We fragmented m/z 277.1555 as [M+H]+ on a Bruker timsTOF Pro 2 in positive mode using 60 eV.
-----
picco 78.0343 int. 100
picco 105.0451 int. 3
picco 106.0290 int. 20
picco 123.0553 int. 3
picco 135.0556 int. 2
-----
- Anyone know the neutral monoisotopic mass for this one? 276.1474
- Best-fit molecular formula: C15H20N2O3
- Peak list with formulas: 123.0553 C6H7N2O+, 106.0290 C6H4NO+, 78.0343 C5H4N+
- Number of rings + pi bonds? 7
- Identify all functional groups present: ester; amide; pyridine
- Any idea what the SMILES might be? CCOC(=O)CCN(CC1CC1)C(=O)c1ccccn1
- What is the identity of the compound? ethyl 3-[N-(cyclopropylmethyl)-1-(pyridin-2-yl)formamido]propanoate
